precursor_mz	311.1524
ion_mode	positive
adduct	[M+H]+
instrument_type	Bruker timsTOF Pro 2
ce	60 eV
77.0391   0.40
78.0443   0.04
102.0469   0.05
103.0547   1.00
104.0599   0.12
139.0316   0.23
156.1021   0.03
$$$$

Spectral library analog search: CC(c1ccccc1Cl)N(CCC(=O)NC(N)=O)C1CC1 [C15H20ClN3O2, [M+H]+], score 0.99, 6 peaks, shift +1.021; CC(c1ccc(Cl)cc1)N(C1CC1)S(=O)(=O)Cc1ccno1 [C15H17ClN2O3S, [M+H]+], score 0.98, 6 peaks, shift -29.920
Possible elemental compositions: C16H23ClN2O2 (+1.0 ppm), C9H23ClN8S (-1.2 ppm), C10H18N10S (+4.7 ppm), C17H18N4O2 (+6.9 ppm), C12H19ClN8 (+9.7 ppm); 33 CHNOPSFCl formulas within 10 ppm
What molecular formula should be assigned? C16H23ClN2O2
What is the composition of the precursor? C16H24ClN2O2+
Fragment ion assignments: 139.0316 C8H8Cl+; 103.0547 C8H7+; 102.0469 C8H6+; 77.0391 C6H5+
Give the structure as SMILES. O=C(CC(CN)CO)N(C1CC1)C(C)c1ccccc1Cl
